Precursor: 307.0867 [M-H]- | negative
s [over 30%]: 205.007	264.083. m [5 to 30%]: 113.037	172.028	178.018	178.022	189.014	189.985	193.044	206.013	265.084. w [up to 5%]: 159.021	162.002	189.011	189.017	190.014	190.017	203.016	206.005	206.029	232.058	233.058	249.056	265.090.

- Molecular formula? C13H16N4O3S
- Annotated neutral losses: CHNO (isocyanic acid) to 264.083
- Structure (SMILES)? COc1cc2nc(C)sc2cc1NC(=O)C(C)NC(N)=O
- Instrument: Bruker timsTOF Pro 2
- Which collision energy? 20/40/60 eV combined
- CCS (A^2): 174.1
